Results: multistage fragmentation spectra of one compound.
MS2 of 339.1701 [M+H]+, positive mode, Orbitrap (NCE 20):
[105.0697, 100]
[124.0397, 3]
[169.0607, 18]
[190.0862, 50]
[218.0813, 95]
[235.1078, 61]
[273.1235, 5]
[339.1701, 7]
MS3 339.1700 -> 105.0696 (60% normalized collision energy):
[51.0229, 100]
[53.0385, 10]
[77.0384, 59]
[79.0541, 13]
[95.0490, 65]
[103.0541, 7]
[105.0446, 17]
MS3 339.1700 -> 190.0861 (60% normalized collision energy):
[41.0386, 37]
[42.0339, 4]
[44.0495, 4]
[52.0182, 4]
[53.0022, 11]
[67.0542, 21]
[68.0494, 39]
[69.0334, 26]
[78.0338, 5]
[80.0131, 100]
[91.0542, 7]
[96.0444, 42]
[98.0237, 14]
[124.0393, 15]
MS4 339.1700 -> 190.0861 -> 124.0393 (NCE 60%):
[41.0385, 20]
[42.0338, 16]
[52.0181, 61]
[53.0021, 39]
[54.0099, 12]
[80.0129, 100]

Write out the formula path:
C20H23N2O3+ -(C12H14N2O3)-> C8H9+
C20H23N2O3+ -(C9H11NO)-> C11H12NO2+ -(C5H6)-> C6H6NO2+
Neutral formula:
C20H22N2O3
Suggested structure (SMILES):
C(C)(C(=O)NC(C)c1ccccc1)N1C(=O)C2C3C=CC(C3)C2C1=O
